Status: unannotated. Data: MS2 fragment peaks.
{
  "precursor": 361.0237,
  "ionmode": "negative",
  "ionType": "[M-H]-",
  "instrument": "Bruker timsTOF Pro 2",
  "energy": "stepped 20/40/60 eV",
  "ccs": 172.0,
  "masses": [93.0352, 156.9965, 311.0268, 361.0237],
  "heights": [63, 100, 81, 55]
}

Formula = C14H13ClF2N2O3S
Smiles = CC(NS(=O)(=O)c1ccccc1OC(F)F)c1ccc(Cl)cn1
